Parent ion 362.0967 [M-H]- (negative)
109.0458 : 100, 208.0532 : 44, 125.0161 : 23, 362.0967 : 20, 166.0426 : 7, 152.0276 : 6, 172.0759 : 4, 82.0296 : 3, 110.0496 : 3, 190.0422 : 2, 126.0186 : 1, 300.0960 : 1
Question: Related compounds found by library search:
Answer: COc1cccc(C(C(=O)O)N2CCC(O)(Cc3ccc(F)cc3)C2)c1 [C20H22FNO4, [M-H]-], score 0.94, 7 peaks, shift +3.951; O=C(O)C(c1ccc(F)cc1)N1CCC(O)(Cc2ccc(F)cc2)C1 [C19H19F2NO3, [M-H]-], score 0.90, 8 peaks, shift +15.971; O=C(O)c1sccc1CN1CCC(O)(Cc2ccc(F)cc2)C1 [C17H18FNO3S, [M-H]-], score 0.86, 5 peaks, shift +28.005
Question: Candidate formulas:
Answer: C19H19ClFNO3 (+0.6 ppm), C14H16F3N3O5 (-0.6 ppm), C20H14F5N (-1.8 ppm), C17H16ClF2N5 (-6.2 ppm); 107 CHNOPSFCl formulas within 10 ppm
Question: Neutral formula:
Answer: C19H19ClFNO3
Question: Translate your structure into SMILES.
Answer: O=C(O)c1cccc(CN2CCC(O)(Cc3ccc(F)cc3)C2)c1Cl
Question: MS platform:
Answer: Bruker timsTOF Pro 2
Question: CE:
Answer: stepped 20/40/60 eV
Question: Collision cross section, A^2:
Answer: 181.8
